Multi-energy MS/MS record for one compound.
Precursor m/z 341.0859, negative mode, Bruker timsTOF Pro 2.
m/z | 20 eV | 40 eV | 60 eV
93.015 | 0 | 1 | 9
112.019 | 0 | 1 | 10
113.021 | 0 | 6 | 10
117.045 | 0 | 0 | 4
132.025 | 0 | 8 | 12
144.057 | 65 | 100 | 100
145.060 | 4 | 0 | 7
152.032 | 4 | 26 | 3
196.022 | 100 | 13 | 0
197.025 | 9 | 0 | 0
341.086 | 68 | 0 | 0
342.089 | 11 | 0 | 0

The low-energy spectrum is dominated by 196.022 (C9H4F2NO2-), the high-energy spectrum by 144.057 (C8H6N3-).
{"adduct": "[M-H]-", "formula": "C17H12F2N4O2", "smiles": "O=C(CNC(=O)c1cc(F)cc(F)c1)Nc1ccc2nccnc2c1"}
